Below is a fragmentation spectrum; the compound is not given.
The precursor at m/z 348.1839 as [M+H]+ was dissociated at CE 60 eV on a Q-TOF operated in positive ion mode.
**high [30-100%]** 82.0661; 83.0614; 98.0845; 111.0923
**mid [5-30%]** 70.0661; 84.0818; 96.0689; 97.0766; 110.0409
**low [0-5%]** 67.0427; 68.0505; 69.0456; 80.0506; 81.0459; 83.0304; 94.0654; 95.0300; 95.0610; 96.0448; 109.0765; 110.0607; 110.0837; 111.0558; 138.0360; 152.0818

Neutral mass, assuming [M+H]+: 348.1839 - 1.0073 = 347.1766 Da.
At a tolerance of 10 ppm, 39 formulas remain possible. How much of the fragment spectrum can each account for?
C14H23F2N5O3 -0.8 ppm, 100%
C15H27FN3O3P -2.3 ppm, 100%
C17H22FN5O2 +2.5 ppm, 100%
C14H26FN5O2S -7.2 ppm, 100%
Coverage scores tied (C17H22FN5O2, C14H23F2N5O3); formula set to C17H22FN5O2 (+2.5 ppm, RDBE 9).
Candidate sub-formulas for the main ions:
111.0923 C6H11N2+, loss of C11H12FN3O2
110.0409 C6H5FN+, loss of C11H18N4O2
109.0765 C6H9N2+, loss of C11H14FN3O2
98.0845 C5H10N2+, loss of C12H13FN3O2
97.0766 C5H9N2+, loss of C12H14FN3O2
84.0818 C5H10N+, loss of C12H13FN4O2
83.0614 C4H7N2+, loss of C13H16FN3O2
82.0661 C5H8N+, loss of C12H15FN4O2
70.0661 C4H8N+, loss of C13H15FN4O2
Portions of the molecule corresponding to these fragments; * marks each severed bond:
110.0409 *Nc1cccc(F)c1
83.0614 *N1CCN(*)CC1
Result: N-(3-fluorophenyl)-3-{4-[(3-methyl-1,2,4-oxadiazol-5-yl)methyl]piperazin-1-yl}propanamide | C17H22FN5O2 | Cc1noc(CN2CCN(CCC(=O)Nc3cccc(F)c3)CC2)n1
